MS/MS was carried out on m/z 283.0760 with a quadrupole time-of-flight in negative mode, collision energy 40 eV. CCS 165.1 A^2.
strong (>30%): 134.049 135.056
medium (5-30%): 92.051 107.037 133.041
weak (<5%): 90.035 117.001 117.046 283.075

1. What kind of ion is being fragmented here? [M-H]-
2. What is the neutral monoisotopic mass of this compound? 284.0831
3. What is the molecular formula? C12H16N2O4S
4. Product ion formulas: 135.056 C7H7N2O-, 134.049 C7H6N2O-, 92.051 C6H6N-
5. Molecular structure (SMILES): NC(=O)c1ccc(NS(=O)(=O)CC2CCCO2)cc1
